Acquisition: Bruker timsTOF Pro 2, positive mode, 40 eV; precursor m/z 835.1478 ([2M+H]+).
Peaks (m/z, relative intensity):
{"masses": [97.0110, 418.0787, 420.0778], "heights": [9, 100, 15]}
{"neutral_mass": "417.0705", "precursor_ion": "C40H39N2O10S4+", "fragments": "97.0110 C5H5S+", "formula": "C20H19NO5S2", "rdbe": "12", "groups": "amide, sulfone, benzene ring, thiophene", "smiles": "Cc1ccc2c(=O)cc(C(=O)N(Cc3cccs3)C3CCS(=O)(=O)C3)oc2c1", "name": "N-(1,1-dioxo-1lambda6-thiolan-3-yl)-7-methyl-4-oxo-N-[(thiophen-2-yl)methyl]-4H-chromene-2-carboxamide"}
